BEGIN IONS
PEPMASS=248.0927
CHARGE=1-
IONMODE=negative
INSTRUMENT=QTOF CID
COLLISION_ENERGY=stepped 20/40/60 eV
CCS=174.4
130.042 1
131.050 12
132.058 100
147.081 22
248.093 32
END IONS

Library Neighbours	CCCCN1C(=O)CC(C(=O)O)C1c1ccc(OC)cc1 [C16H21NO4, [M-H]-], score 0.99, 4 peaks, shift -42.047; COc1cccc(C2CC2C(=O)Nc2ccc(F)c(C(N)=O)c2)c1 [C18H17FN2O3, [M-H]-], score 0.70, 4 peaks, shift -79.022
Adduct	[M-H]-
Neutral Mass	249.1001
Formula	C13H15NO4
Fragments	147.081 C10H11O-, 132.058 C9H8O-, 131.050 C9H7O-
Smiles	COc1ccc(C2C(C(=O)O)CC(=O)N2C)cc1
Name	2-(4-methoxyphenyl)-1-methyl-5-oxopyrrolidine-3-carboxylic acid
